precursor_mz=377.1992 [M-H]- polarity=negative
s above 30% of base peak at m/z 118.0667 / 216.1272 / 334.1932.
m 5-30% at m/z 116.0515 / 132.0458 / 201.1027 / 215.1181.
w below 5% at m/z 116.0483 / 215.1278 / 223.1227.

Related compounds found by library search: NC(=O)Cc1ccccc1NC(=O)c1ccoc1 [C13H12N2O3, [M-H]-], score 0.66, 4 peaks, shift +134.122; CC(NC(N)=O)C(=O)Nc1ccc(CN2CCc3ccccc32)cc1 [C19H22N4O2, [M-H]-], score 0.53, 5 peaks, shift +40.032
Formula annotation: C22H26N4O2
Annotate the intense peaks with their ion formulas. 334.1932 C21H24N3O-, 216.1272 C13H16N2O-, 118.0667 C8H8N-
What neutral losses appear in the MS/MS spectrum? CHNO (isocyanic acid) to 334.1932
What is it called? N4-{2-[(2,3-dihydro-1H-indol-1-yl)methyl]phenyl}piperidine-1,4-dicarboxamide
Suggested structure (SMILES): NC(=O)N1CCC(C(=O)Nc2ccccc2CN2CCc3ccccc32)CC1
Instrument: Bruker timsTOF Pro 2
Energy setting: 40 eV
Collision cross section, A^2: 193.7
